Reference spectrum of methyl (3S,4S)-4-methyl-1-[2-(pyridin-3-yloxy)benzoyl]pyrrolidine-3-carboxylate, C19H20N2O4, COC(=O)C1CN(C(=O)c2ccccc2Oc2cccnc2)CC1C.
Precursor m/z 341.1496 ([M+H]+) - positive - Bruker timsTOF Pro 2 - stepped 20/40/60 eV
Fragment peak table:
115.0552:12%; 142.0665:7% "C10H8N+"; 170.0610:11% "C11H8NO+"; 198.0561:100% "C12H8NO2+"; 341.1502:42% "C19H21N2O4+"
Collision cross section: 175.3
